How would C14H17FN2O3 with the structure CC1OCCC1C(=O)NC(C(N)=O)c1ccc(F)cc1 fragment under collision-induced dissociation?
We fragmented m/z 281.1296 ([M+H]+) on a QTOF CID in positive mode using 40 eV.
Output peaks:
No.,Mass,Intensity,assignment
1,65.0387,3,C5H5+
2,69.0336,40,C4H5O+
3,97.0442,5,C6H6F+
4,113.0607,3,C6H9O2+
5,124.0562,100,C7H7FN+
6,175.1147,3,
